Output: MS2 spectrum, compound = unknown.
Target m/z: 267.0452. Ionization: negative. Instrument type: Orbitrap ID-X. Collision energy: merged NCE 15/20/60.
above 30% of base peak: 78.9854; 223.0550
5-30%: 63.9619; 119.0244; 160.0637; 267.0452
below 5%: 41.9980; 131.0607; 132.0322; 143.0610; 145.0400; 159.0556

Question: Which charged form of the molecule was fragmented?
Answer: [M-H]-
Question: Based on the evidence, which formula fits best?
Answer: C11H12N2O4S
Question: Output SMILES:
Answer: CS(=O)(=O)c1ncc(C#CCCCC(=O)O)cn1
